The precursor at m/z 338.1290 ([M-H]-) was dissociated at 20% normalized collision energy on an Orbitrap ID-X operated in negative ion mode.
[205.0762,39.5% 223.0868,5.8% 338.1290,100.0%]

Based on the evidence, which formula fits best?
C22H17N3O
Structure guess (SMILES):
c1ccc(C)cc1NC(=O)c1cc(-c2ccncc2)nc2ccccc12
